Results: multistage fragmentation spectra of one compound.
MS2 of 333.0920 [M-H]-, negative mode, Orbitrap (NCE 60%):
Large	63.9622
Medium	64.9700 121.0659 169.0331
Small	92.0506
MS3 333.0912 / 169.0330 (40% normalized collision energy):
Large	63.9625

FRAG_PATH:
C16H17N2O4S-, minus C8H8N2O2 gives C8H9O2S-
Best-fit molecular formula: C16H18N2O4S
Structure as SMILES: CCc1ccccc1S(=O)(=O)N(CC(=O)O)Cc1cccnc1
